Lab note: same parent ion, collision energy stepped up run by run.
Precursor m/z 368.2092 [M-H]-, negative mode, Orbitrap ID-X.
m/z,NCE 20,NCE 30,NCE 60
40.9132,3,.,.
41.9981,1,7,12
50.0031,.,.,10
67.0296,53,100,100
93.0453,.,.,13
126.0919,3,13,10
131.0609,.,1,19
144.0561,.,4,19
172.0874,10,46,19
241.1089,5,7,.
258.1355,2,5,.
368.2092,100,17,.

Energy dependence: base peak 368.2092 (C20H26N5O2-) at low CE -> 67.0296 (C3H3N2-) at high CE.
Q: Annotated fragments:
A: 172.0874 C10H10N3-, 144.0561 C8H6N3-, 131.0609 C8H7N2-, 126.0919 C7H12NO-, 93.0453 C5H5N2-, 67.0296 C3H3N2-, 41.9981 CNO-
Q: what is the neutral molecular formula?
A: C20H27N5O2
Q: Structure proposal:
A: CC(CC(=O)NCc1cccnc1-n1ccnc1)NC(=O)C1CCCCC1
